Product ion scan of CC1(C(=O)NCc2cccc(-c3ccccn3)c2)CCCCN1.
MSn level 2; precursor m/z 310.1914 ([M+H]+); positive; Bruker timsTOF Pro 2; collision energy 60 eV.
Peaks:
70.0661;112, 81.0706;28, 96.0816;25, 98.0970;999, 167.0739;105, 168.0813;65
